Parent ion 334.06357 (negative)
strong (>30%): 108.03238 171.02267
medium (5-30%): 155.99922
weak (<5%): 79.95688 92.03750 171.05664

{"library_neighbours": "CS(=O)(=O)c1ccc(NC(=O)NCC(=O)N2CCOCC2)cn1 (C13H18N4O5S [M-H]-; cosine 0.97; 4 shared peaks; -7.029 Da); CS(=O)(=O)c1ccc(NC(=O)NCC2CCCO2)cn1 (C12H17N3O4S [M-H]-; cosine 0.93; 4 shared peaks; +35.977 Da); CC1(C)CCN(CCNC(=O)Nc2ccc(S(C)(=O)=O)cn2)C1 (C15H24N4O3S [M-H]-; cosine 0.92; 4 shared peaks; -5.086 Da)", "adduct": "[M+Cl]-", "formula": "C12H17N3O4S", "fragments": "171.02267 C6H7N2O2S-, 92.03750 C5H4N2-", "rdbe": "6", "smiles": "CS(=O)(=O)c1ccc(NC(=O)NC2CCOCC2)cn1", "name": "3-(6-methanesulfonylpyridin-3-yl)-1-(oxan-4-yl)urea", "instrument": "Orbitrap ID-X", "collision_energy": "NCE 60%"}
